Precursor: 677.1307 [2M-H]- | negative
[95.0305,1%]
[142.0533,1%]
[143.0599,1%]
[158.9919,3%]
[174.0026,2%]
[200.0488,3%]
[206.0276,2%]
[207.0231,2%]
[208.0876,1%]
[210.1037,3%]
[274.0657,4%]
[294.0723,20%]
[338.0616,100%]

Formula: C14H14FN3O4S. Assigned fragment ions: 338.0616 C14H13FN3O4S-; 274.0657 C13H12N3O2S-. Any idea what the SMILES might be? O=C(O)c1ccc(F)c(S(=O)(=O)N2CCC(n3cccn3)C2)c1. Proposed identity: 4-fluoro-3-{[3-(1H-pyrazol-1-yl)pyrrolidin-1-yl]sulfonyl}benzoic acid. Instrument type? Bruker timsTOF Pro 2. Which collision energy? 20/40/60 eV combined. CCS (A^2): 240.7.
